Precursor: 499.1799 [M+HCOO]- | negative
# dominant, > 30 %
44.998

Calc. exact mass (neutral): 454.1816
Molecular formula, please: C24H24F2N4O3
Formula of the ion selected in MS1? C25H25F2N4O5-
Please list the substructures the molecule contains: amide, benzene ring, piperazine, pyrazole, aryl fluoride
2D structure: CC(=O)N1CCN(C(=O)c2cn(Cc3ccc(F)cc3)nc2OCc2ccc(F)cc2)CC1
Which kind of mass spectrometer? Orbitrap ID-X
Energy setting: 20% (normalized)
